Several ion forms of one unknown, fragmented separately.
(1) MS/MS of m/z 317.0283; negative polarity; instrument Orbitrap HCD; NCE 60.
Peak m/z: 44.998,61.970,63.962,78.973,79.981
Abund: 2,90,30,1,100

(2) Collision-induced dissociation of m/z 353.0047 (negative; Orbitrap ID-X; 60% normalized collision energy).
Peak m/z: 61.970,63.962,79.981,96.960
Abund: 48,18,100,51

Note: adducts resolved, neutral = 318.0356 from 317.0283 as [M-H]-; 318.0353 from 353.0047 as [M+Cl]-.
formula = C11H12ClFN4O2S
fragments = from the [M-H]- precursor, 79.981 H2NO2S-; 63.962 O2S-; 61.970 NOS-
smiles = NS(=O)(=O)CCc1cn(Cc2ccc(F)c(Cl)c2)nn1
